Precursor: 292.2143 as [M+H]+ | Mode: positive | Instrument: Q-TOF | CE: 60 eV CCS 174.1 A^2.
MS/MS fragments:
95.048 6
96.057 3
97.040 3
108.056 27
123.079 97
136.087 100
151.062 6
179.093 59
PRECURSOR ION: C15H26N5O+
FORMULA: C15H25N5O
GROUPS: urea
NAME: 2,2,3,3-tetramethyl-N-(2-{5H,6H,7H-pyrrolo[2,1-c][1,2,4]triazol-3-yl}ethyl)azetidine-1-carboxamide
SMILES: CC1(C)CN(C(=O)NCCc2nnc3n2CCC3)C1(C)C
